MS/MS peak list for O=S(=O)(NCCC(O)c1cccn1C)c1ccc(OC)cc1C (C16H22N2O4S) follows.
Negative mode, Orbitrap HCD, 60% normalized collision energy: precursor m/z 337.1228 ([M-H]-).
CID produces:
- high: 121.053 [C7H7NO-],185.014 [C7H7NO3S-],200.038 [C8H10NO3S-]
- mid: 63.962 [O2S-],122.061 [C7H8NO-]
